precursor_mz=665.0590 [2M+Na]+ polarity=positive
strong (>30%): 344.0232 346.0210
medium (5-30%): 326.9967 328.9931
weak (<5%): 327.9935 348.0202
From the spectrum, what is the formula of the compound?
C14H12ClN3O2S
Parent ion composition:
C28H24Cl2N6NaO4S2+
MS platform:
Bruker timsTOF Pro 2
Collision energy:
stepped 20/40/60 eV
Collision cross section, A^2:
246.3
